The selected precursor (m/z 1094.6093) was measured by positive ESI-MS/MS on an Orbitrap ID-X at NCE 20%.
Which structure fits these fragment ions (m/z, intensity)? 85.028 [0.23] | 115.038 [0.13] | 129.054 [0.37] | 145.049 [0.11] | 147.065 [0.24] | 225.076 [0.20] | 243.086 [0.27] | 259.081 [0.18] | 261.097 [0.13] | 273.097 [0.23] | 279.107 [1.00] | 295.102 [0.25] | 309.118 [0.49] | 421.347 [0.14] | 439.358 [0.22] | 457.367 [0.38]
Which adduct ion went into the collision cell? [M+NH4]+
Give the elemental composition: C53H88O22
SMILES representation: CC1OC(OC2C(OC3COC(OC4CCC5(C)C(CCC6(C)C5CCC57OCC8(CCC(C)(CO)CC85)C(O)CC67C)C4(C)C)C(OC4OC(CO)C(O)C(O)C4O)C3O)OC(CO)C(O)C2O)C(O)C(O)C1O
Chemical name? ardisicrenoside A
Family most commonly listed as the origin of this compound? Primulaceae
